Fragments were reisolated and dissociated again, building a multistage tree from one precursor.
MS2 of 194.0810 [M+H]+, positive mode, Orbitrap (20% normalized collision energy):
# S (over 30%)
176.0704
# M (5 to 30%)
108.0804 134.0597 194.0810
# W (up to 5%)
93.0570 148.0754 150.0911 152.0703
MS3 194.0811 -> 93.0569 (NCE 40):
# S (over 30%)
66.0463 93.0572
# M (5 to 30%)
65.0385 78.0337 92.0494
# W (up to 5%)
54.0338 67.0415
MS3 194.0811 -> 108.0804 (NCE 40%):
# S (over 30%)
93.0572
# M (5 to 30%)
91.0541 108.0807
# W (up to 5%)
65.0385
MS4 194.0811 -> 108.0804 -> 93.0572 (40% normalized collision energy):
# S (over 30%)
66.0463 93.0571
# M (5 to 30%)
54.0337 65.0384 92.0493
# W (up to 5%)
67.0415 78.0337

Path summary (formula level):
C10H12NO3+ -(C4H5O3)-> C6H7N+
C10H12NO3+ -(C3H2O3)-> C7H10N+ -(CH3)-> C6H7N+
1. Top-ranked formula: C10H11NO3
2. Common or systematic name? 3-ACETAMIDO-2-METHYLBENZOIC ACID
3. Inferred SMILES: CC(=O)Nc1cccc(C(=O)O)c1C
